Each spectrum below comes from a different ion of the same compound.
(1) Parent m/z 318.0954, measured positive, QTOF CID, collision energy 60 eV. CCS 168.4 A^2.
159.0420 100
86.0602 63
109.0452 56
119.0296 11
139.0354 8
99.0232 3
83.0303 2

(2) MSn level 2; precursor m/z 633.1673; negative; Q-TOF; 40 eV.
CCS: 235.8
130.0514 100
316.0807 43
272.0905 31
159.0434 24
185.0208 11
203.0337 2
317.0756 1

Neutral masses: 317.0881 from 318.0954 as [M+H]+, 317.0873 from 633.1673 as [2M-H]-.
Q: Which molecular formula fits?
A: C14H14F3NO4
Q: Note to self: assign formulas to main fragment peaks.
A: from the [M+H]+ precursor, 159.0420 C8H6F3+, 139.0354 C8H5F2+, 119.0296 C8H4F+, 109.0452 C7H6F+, 86.0602 C4H8NO+
Q: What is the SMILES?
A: c1cc(CC(=O)N2CCOCC2C(=O)O)cc(C(F)(F)F)c1
